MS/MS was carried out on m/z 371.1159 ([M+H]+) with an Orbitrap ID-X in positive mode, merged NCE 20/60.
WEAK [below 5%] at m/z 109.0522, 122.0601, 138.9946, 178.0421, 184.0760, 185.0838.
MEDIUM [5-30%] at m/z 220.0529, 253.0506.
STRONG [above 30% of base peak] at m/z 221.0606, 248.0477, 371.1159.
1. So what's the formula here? C20H19ClN2O3
2. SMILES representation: COc1ccc(NC(=O)c2ccc(NC3=C(C)C(=O)CC3)c(Cl)c2)cc1
